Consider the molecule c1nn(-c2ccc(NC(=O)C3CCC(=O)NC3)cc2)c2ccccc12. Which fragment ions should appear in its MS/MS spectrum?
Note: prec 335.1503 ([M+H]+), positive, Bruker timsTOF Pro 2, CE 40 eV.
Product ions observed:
70.065 <6> "C4H8N+"; 93.057 <2> "C6H7N+"; 98.060 <20> "C5H8NO+"; 193.077 <7> "C13H9N2+"; 194.085 <4> "C13H10N2+"; 195.082 <3>; 208.088 <12> "C13H10N3+"; 209.095 <8>; 210.104 <100> "C13H12N3+"; 222.104 <5> "C14H12N3+"; 236.083 <5> "C14H10N3O+"; 246.104 <5> "C16H12N3+"; 264.114 <16> "C16H14N3O+"; 278.093 <3>; 278.130 <10> "C17H16N3O+"; 306.124 <12> "C18H16N3O2+"
